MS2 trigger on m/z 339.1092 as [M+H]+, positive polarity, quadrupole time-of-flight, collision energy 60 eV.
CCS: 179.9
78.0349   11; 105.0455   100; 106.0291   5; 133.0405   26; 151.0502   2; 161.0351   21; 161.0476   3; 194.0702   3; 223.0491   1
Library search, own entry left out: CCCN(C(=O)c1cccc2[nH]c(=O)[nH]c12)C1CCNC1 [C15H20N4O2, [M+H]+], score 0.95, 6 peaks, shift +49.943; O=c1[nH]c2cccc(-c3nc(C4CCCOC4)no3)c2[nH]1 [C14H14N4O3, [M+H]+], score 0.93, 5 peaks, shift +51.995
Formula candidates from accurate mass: C17H14N4O4 (+1.2 ppm), C15H22ClF2O2P (+1.5 ppm), C18H10N8 (-2.7 ppm), C15H11FN8O (-6.1 ppm), C14H24ClO5P (-9.1 ppm); 83 CHNOPSFCl formulas within 10 ppm
Molecular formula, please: C17H14N4O4
Which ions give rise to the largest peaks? 161.0351 C8H5N2O2+; 133.0405 C7H5N2O+; 105.0455 C6H5N2+
SMILES: COc1ccc(-c2noc(-c3cccc4[nH]c(=O)[nH]c34)n2)cc1OC
